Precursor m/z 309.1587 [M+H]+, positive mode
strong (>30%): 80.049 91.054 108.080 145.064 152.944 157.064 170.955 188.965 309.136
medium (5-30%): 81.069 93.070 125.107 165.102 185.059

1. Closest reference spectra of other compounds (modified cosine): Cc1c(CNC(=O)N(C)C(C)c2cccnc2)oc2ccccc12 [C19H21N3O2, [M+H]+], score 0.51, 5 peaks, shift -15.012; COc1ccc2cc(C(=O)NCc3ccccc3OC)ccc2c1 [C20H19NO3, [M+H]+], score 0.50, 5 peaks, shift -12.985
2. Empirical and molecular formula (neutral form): C19H20N2O2
3. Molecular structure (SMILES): O=C(COc1ccc2ccccc2c1)NN=CC1CC=CCC1
4. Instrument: Orbitrap ID-X
5. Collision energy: 30% (normalized)
